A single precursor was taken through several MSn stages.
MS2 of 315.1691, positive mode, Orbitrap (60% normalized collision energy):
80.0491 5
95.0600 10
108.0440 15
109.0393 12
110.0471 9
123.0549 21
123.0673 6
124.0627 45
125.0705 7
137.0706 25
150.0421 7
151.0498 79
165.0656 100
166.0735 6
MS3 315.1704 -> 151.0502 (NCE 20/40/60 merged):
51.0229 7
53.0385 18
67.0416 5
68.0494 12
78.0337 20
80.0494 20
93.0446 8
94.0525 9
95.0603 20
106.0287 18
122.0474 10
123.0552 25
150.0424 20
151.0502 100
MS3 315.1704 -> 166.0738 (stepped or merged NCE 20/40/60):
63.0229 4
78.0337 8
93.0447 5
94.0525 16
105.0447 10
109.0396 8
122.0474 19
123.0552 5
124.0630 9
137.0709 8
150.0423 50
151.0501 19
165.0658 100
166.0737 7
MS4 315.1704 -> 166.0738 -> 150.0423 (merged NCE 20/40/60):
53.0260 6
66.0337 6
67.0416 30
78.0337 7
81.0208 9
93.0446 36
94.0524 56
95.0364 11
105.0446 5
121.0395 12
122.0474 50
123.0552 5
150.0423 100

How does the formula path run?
C18H23N2O3+ -(C11H16O)-> C7H7N2O2+
C18H23N2O3+ -(C10H13O)-> C8H10N2O2+ -(CH4)-> C7H6N2O2+
Question: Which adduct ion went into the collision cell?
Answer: [M+H]+
Question: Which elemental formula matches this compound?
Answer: C18H22N2O3
Question: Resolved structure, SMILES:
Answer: COc1ccc(NC(=O)COc2ccc(C(C)(C)C)cc2)cn1
